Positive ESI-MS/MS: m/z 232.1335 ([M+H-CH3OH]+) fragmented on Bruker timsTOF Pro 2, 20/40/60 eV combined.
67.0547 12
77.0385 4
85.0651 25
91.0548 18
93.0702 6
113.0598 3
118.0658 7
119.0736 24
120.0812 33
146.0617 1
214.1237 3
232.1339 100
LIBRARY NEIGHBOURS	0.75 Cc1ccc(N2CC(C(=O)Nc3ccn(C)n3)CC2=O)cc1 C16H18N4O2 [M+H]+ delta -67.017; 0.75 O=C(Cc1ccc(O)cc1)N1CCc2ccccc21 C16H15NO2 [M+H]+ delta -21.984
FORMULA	C15H21NO3
RDBE	6
SMILES	COCc1ccc(CNC(=O)C2CCOCC2)cc1
